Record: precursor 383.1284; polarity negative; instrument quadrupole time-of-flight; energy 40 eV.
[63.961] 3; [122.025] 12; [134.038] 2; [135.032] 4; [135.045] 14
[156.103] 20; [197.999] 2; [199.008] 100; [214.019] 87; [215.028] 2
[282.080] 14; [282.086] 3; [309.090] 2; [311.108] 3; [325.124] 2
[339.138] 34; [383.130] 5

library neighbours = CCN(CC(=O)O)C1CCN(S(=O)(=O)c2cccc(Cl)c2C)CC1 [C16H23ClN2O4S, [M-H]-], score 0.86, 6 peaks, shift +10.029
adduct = [M-H]-
candidate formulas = C16H30FO3PS2 (-0.3 ppm), C17H24N2O6S (+0.4 ppm), C10H21F5N6O2S (-2.6 ppm), C9H20F4N6O6 (-6.2 ppm), C13H26ClFN6S2 (+6.2 ppm); 128 CHNOPSFCl formulas within 10 ppm
formula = C17H24N2O6S
neutral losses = CO2 (carbon dioxide) to 339.138
smiles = CCN(CC(=O)O)C1CCN(S(=O)(=O)c2ccc3c(c2)OCCO3)CC1
name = 2-{[1-(2,3-dihydro-1,4-benzodioxine-6-sulfonyl)piperidin-4-yl](ethyl)amino}acetic acid
